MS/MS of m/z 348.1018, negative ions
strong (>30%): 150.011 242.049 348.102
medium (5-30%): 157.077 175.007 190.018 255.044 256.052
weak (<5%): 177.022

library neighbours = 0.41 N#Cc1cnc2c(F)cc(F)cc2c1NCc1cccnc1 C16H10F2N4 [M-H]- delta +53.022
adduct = [M-H]-
formula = C19H16ClN5
fragments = 256.052 C13H9ClN4-, 255.044 C13H8ClN4-, 242.049 C13H9ClN3-
smiles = Cc1cc(NCc2cccnc2)n2ncc(-c3ccc(Cl)cc3)c2n1
instrument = Orbitrap ID-X, MSn scans merged into one pseudo-MS2
collision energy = stepped or merged NCE 20/40/45/60
